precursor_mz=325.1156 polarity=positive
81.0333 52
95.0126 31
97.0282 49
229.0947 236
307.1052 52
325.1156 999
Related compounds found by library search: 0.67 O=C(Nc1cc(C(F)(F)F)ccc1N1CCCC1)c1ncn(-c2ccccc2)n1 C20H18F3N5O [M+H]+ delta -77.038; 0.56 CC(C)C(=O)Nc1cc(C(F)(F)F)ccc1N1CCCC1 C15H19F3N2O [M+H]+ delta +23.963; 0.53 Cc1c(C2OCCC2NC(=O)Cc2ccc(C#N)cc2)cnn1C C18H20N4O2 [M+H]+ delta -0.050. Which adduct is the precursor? [M+H]+. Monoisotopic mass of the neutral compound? 324.1086. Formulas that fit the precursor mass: C16H15F3N2O2 (-0.7 ppm), C19H14F2N2O (+2.8 ppm), C12H22FN2O3PS (+3.2 ppm); 32 CHNOPSFCl formulas within 5 ppm. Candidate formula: C16H15F3N2O2. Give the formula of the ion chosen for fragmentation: C16H16F3N2O2+. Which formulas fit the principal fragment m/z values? 307.1052 C16H14F3N2O+; 229.0947 C11H12F3N2+; 97.0282 C5H5O2+; 95.0126 C5H3O2+. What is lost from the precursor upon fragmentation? H2O (water) to 307.1052. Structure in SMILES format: c1(C(=O)Nc2cc(C(F)(F)F)ccc2N2CCCC2)ccco1. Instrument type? Orbitrap ID-X. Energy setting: NCE 20.
